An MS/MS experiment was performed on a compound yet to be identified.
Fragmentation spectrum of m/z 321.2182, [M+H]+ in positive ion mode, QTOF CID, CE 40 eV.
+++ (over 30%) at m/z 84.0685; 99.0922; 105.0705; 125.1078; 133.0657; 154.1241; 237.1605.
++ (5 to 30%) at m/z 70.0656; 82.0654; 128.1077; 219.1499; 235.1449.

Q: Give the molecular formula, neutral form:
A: C18H28N2O3
Q: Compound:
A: 1-[4-(2-hydroxy-3-phenoxypropyl)piperazin-1-yl]-2,2-dimethylpropan-1-one
Q: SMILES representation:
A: CC(C)(C)C(=O)N1CCN(CC(O)COc2ccccc2)CC1
